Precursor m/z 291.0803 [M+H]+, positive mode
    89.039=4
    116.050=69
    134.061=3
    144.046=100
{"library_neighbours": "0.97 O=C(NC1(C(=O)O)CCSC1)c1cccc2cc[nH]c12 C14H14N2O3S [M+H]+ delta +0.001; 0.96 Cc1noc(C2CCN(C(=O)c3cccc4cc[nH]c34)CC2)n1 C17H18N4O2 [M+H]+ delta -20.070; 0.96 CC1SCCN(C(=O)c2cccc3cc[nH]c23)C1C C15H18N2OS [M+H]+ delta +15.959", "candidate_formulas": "C14H14N2O3S (+1.8 ppm), C9H9F3N6O2 (-3.0 ppm), C9H21Cl2N2O2P (+4.3 ppm), C10H18F3O2PS (+4.5 ppm), C9H14F4N2O2S (+6.2 ppm); 55 CHNOPSFCl formulas within 10 ppm", "formula": "C14H14N2O3S", "fragments": "144.046 C9H6NO+; 116.050 C8H6N+", "smiles": "O=C(NC1(C(=O)O)CCSC1)c1cccc2[nH]ccc12", "name": "3-(1H-indole-4-amido)thiolane-3-carboxylic acid", "instrument": "Bruker timsTOF Pro 2", "collision_energy": "40 eV", "ccs": "162.7"}
